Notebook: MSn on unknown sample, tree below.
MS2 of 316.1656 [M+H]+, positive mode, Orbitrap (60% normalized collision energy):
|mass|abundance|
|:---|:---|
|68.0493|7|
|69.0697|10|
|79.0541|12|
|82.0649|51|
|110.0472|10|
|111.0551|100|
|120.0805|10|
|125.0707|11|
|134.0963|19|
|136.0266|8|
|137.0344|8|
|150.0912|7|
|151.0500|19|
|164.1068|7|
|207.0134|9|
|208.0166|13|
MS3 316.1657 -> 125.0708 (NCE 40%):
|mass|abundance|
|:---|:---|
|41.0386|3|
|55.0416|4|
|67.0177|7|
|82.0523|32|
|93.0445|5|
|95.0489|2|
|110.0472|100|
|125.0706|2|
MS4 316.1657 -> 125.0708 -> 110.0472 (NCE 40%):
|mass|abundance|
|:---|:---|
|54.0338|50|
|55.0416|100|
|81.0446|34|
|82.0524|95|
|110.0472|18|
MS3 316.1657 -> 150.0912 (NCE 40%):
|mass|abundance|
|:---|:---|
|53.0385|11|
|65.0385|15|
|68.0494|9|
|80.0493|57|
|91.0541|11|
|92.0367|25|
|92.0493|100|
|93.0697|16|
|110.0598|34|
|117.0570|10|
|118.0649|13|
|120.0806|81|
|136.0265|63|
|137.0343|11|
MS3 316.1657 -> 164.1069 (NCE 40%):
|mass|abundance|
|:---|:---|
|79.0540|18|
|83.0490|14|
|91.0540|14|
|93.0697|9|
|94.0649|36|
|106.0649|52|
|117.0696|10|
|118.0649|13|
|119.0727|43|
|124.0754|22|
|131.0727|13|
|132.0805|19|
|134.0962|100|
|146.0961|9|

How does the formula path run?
C17H22N3O3+ -(C11H13NO2)-> C6H9N2O+ -(CH3)-> C5H6N2O+
C17H22N3O3+ -(C8H10N2O2)-> C9H12NO+
C17H22N3O3+ -(C7H8N2O2)-> C10H14NO+
Deduce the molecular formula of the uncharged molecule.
C17H21N3O3
Can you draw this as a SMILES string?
COc1ncccc1NC(=O)CC1(n2cccc2)CCOCC1
Assigned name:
EiM08-38832
